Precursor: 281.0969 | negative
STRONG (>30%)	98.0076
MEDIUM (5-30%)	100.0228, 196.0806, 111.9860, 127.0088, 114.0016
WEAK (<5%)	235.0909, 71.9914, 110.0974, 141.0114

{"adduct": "[M-H]-", "neutral_mass": "282.1038", "candidate_formulas": "C13H18N2O3S (+1.3 ppm), C11H20F2N2S2 (+2.1 ppm), C11H23O4PS (-4.6 ppm), C9H17F2N4O2P (-5.5 ppm), C13H18F4S (-8.4 ppm); 32 CHNOPSFCl formulas within 10 ppm", "formula": "C13H18N2O3S", "fragments": "235.0909 C12H15N2OS-; 127.0088 C5H5NOS-; 114.0016 C4H4NOS-; 111.9860 C4H2NOS-; 100.0228 C4H6NS-; 98.0076 C4H4NS-", "rdbe": "6", "smiles": "n1scc(C(=O)NC2(C(=O)O)CCCCCC2)c1C", "instrument": "Bruker timsTOF Pro 2", "collision_energy": "40 eV", "ccs": "167.2"}
